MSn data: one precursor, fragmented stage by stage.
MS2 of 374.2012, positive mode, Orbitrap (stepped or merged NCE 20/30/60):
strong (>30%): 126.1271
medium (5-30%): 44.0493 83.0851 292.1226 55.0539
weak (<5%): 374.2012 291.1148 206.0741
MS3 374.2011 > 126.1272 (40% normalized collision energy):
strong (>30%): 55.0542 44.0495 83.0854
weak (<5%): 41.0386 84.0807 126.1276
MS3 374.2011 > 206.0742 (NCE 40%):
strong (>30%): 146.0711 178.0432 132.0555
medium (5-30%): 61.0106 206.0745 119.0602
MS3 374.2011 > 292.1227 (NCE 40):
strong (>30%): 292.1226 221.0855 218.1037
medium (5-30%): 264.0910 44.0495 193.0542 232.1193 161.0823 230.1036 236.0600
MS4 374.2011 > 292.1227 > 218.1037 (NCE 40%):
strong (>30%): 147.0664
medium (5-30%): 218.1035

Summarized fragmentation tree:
C19H28N5OS+ -(C11H12N4OS)-> C8H16N+
C19H28N5OS+ -(C6H10)-> C13H18N5OS+ -(C3H6S)-> C10H12N5O+
- Adduct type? [M+H]+
- Deduce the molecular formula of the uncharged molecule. C19H27N5OS
- Canonical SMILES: CN(Cc1nc(-c2ccc(N3CCSCC3)nc2)no1)C1CCCCC1
